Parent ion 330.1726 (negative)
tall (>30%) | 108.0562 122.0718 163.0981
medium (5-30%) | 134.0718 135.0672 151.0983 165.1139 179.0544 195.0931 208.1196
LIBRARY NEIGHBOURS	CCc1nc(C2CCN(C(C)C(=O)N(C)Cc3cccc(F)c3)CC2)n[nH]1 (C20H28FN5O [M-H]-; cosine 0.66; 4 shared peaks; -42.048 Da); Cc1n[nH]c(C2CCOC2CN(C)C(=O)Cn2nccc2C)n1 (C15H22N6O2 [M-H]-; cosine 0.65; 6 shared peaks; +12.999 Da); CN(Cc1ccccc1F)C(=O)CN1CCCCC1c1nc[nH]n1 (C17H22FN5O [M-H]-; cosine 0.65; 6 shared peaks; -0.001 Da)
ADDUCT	[M-H]-
FORMULA	C17H22FN5O
SMILES	Cc1nc(C2CCN(CC(=O)NCc3ccc(C)c(F)c3)C2)n[nH]1
INSTRUMENT	Orbitrap ID-X
COLLISION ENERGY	NCE 45%
